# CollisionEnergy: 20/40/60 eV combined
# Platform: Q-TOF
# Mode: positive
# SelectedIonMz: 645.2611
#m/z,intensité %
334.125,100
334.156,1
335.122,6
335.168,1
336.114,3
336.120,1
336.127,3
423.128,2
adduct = [2M+Na]+
formula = C16H22FNO2S
precursor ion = C32H44F2N2NaO4S2+
